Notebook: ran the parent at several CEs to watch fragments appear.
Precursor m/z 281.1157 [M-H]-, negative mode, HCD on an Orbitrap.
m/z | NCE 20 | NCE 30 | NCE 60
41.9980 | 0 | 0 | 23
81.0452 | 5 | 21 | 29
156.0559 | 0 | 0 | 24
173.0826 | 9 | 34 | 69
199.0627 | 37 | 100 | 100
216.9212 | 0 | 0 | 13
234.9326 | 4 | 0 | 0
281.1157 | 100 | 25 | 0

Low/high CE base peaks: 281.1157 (C14H13N6O-) / 199.0627 (C10H7N4O-).
{"fragments": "199.0627 C10H7N4O-, 173.0826 C9H9N4-, 156.0559 C9H6N3-, 81.0452 C4H5N2-, 41.9980 CNO-", "formula": "C14H14N6O", "smiles": "Cc1nc(-c2cccc(NC(=O)c3cnn(C)c3)c2)n[nH]1"}
